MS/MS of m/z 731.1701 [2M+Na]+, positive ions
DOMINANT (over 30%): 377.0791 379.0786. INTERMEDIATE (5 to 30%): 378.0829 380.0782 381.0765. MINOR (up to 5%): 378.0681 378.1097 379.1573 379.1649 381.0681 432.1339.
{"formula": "C17H20Cl2N2O2", "instrument": "Bruker timsTOF Pro 2", "collision_energy": "stepped 20/40/60 eV", "ccs": "260.9"}
